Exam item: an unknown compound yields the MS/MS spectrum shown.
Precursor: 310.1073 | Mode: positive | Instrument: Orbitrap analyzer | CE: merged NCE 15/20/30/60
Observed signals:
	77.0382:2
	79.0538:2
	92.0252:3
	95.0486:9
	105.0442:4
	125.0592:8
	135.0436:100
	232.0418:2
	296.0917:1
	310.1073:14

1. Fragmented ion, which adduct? [M+H]+
2. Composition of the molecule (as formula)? C18H15NO4
3. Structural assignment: c1(OC)ccc(C(=O)Oc2cc(=O)n(C)c3ccccc23)cc1
